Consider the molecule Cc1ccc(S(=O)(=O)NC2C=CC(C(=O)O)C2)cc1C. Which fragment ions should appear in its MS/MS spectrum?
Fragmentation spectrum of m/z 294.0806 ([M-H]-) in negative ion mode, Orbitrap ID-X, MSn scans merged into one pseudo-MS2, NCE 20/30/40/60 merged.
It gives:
61.9705 (19, NOS-), 63.9624 (11, O2S-), 77.9655 (4, NO2S-), 78.9733 (30, HNO2S-), 79.9811 (22, H2NO2S-), 118.0664 (3), 120.0820 (40), 184.0435 (100, C8H10NO2S-), 294.0801 (3, C14H16NO4S-)
